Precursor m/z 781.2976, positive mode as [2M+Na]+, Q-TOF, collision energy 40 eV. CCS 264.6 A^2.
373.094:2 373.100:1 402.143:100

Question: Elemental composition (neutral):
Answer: C21H21N3O4
Question: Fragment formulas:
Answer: 402.143 C21H21N3NaO4+
